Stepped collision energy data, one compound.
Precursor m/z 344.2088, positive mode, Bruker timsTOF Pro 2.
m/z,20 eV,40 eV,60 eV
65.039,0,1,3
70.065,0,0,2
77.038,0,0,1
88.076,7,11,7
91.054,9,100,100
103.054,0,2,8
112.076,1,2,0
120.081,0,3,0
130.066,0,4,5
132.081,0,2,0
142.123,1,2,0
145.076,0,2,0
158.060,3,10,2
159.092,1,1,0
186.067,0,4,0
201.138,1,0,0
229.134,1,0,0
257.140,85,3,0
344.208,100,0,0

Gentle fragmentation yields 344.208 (C18H26N5O2+) as the main ion, while stronger fragmentation makes 91.054 (C7H7+) the main ion.
Precursor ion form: [M+H]+. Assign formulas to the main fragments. 257.140 C14H17N4O+, 91.054 C7H7+, 88.076 C4H10NO+. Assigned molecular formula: C18H25N5O2. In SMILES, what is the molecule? CC(C)(CNC(=O)c1cn(Cc2ccccc2)nn1)N1CCOCC1.
